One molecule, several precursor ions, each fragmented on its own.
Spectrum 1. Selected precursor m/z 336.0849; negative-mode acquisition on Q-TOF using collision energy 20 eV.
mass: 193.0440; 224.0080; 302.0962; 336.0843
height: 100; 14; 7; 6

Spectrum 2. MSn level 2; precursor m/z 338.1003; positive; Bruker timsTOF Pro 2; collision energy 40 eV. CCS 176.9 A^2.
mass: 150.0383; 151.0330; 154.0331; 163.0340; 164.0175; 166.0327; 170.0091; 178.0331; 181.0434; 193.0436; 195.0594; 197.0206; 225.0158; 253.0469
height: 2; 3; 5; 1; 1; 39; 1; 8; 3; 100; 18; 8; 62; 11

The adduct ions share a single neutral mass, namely 337.0922 from 336.0849 as [M-H]-; 337.0930 from 338.1003 as [M+H]+.
{"formula": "C15H19N3O2S2", "fragments": "from the [M+H]+ precursor, 253.0469 C11H13N2OS2+; 225.0158 C9H9N2OS2+; 197.0206 C8H9N2S2+; 195.0594 C9H11N2OS+; 193.0436 C9H9N2OS+", "smiles": "Cc1sc2nc(CSC(C)C(=O)NC3CC3)[nH]c(=O)c2c1C", "name": "N-cyclopropyl-2-[({5,6-dimethyl-4-oxo-3H,4H-thieno[2,3-d]pyrimidin-2-yl}methyl)sulfanyl]propanamide"}
